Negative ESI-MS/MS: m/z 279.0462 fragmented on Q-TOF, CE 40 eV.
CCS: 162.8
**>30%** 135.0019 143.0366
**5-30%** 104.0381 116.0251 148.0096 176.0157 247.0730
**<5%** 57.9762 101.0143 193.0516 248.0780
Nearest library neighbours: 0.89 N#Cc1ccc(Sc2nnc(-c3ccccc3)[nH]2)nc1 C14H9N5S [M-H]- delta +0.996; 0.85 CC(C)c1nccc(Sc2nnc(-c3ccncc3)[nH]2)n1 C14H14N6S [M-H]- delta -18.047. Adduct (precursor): [M-H]-. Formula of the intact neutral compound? C13H8N6S. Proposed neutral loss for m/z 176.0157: C6H3N2. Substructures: nitrile, pyridine. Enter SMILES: N#Cc1ccc(Sc2nnc(-c3ccncc3)[nH]2)nc1.
